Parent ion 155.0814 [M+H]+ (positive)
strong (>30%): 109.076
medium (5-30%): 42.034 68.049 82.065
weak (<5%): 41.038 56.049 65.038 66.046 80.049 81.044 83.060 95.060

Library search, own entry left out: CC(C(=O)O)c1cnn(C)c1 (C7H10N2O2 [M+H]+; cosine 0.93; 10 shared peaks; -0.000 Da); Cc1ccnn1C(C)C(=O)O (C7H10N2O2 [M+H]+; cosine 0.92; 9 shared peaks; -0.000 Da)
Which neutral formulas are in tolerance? C7H10N2O2 (-0.7 ppm)
Give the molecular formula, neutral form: C7H10N2O2
Neutral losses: CH2O2 (formic acid (or H2O + CO)) to 109.076
Structure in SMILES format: Cc1cc(CC(=O)O)n(C)n1
Instrument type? Orbitrap ID-X
CE: NCE 60
